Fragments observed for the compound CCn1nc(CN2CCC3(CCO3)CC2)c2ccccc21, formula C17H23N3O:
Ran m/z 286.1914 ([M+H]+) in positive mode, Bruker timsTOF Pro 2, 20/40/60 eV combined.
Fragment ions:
159.093 100 C10H11N2+
131.061 51 C8H7N2+
286.192 12 C17H24N3O+
104.050 8
77.039 6 C6H5+
Collision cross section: 170.4
